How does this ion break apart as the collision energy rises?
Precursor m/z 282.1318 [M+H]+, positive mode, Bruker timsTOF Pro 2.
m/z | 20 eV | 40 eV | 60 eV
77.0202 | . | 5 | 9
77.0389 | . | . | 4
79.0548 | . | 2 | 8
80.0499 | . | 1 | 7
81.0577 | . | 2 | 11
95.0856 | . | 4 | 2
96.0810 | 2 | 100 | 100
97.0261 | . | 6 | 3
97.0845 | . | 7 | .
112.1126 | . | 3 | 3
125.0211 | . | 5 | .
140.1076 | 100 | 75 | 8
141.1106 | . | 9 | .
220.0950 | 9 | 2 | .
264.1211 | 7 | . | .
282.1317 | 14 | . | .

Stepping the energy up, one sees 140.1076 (C8H14NO+) lose its lead to 96.0810 (C6H10N+).
1. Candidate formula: C12H18F3NO3
2. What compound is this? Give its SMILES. CC(C(=O)N1CCCC(CCC(=O)O)C1)C(F)(F)F
